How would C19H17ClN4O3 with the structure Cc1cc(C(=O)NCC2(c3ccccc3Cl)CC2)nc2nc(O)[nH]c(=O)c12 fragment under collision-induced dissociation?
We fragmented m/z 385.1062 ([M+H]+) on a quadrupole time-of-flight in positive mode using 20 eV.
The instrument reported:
m=129.0705 h=5 = C10H9+; m=130.0779 h=9 = C10H10+; m=165.0472 h=100 = C10H10Cl+; m=182.0738 h=62 = C10H13ClN+; m=204.0412 h=97 = C9H6N3O3+; m=221.0676 h=52 = C9H9N4O3+; m=367.0949 h=11 = C19H16ClN4O2+; m=385.1076 h=81 = C19H18ClN4O3+
Ion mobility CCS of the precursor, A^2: 186.7
